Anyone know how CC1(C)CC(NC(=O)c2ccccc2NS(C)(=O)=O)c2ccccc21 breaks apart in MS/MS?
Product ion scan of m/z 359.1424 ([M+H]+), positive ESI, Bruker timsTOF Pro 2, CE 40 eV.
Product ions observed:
mz,intensity
91.055,6
105.071,4
117.071,18
119.038,2
130.079,5
134.061,3
143.086,4
145.102,100
198.023,16
